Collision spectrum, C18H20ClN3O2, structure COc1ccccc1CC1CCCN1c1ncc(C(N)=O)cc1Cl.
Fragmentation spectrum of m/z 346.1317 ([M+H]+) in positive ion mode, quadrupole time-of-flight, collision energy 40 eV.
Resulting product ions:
tall, 30-100% at m/z 91.054	121.065	184.028.
medium, 5-30% at m/z 93.070	147.081	167.001.
short, 0-5% at m/z 155.002	160.089	172.028	175.112.
